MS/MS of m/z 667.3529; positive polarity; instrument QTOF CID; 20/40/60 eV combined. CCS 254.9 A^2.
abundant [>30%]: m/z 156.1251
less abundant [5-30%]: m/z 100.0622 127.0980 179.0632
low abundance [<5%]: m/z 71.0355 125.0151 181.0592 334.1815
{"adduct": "[2M+H]+", "formula": "C17H24ClN5", "smiles": "c1(C2(NCc3nnnn3CCCC)CCCC2)ccc(Cl)cc1"}
